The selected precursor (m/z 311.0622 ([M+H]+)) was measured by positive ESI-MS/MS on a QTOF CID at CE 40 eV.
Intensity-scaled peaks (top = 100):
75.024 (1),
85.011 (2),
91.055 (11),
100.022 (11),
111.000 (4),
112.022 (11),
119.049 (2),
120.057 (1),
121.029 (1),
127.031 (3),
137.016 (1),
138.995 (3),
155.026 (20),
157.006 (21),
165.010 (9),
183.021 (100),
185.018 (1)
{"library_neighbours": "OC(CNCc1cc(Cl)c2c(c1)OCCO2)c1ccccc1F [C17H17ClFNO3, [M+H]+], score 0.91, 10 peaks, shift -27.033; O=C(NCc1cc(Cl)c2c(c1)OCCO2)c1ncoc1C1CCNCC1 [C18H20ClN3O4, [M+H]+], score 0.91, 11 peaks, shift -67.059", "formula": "C14H15ClN2O2S", "diagnostic_ions": "91.055 = benzyl/tropylium", "rdbe": "8", "groups": "secondary amine, benzene ring, thiazole, aryl chloride", "smiles": "Cc1ncsc1CNCc1cc(Cl)c2c(c1)OCCO2"}
